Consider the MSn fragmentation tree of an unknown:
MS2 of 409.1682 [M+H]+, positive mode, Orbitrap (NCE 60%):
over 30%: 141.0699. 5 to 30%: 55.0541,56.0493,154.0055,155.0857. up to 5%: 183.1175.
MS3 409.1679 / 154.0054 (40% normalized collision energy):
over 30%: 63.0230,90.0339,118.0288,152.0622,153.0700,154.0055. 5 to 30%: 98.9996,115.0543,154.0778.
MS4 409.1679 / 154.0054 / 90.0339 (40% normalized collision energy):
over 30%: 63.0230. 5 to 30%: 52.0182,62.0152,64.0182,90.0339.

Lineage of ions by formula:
C24H26ClN2O2+, minus C17H21NO gives C7H5ClNO+, minus CHClO gives C6H4N+
1. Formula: C24H25ClN2O2
2. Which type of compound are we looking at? Benzenoids / Naphthalenes
3. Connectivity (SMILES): CC(C)(Cc1ccc2ccccc2c1)NCC(O)COc1cccc(Cl)c1C#N
